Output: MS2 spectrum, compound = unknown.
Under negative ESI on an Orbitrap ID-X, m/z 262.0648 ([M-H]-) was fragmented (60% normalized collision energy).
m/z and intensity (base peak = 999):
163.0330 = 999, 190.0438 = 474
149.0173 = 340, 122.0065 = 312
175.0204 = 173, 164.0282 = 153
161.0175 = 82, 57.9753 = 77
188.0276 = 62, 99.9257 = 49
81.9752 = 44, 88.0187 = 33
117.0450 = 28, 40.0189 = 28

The [M-H]- assignment implies a neutral mass of 262.0648 + 1.0073 = 263.0721 Da.
Within 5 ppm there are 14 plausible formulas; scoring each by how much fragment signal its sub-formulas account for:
C7H14ClN7S +0.3 ppm, 36%
C11H15ClFNO3 -1.4 ppm, 73%
C12H13N3O2S -2.9 ppm, 96%
C6H12F3N3O5 -3.2 ppm, 79%
Preferred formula C12H13N3O2S -- -2.9 ppm, RDBE 8, strongest fragment support.
Main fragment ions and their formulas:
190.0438 C9H8N3S-, loss of C3H4O2
188.0276 C9H6N3S-, loss of C3H6O2 (methyl acetate or propionic acid)
175.0204 C8H5N3S-, loss of C4H7O2
164.0282 C7H6N3S-, loss of C5H6O2
163.0330 C8H7N2S-, loss of C4H5NO2
161.0175 C8H5N2S-, loss of C4H7NO2
149.0173 C7H5N2S-, loss of C5H7NO2
Substructures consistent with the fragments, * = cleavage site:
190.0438 *CCN(*)c1ncnc2sc(C)cc12
188.0276 *CCN(*)c1ncnc2sc(C)cc12
175.0204 *CN(*)c1ncnc2sc(C)cc12
164.0282 *N(*)c1ncnc2sc(C)cc12
The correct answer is 1-{6-methylthieno[2,3-d]pyrimidin-4-yl}pyrrolidine-2-carboxylic acid, C12H13N3O2S, SMILES Cc1cc2c(N3CCCC3C(=O)O)ncnc2s1.
Stereo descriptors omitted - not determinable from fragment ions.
